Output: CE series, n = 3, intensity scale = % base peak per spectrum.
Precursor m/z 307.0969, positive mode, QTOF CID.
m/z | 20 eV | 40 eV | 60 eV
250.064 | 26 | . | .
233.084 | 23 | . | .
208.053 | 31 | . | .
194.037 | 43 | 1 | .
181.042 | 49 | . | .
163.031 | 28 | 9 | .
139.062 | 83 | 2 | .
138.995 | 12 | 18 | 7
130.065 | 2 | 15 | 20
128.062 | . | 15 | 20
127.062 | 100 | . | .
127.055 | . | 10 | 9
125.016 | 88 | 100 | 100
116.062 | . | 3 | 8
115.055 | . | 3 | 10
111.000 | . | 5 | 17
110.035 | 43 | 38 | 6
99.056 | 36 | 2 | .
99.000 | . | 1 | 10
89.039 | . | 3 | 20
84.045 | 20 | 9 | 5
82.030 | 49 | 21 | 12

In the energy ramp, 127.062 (C4H7N4O+) starts as the base peak and 125.016 (C7H6Cl+) ends as it.
{"adduct": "[M+H]+", "formula": "C14H15ClN4O2", "smiles": "Cn1cc(C(=O)N2CCC(O)C2c2ccc(Cl)cc2)nn1", "name": "rac-(2R,3R)-2-(4-chlorophenyl)-1-(1-methyl-1H-1,2,3-triazole-4-carbonyl)pyrrolidin-3-ol"}
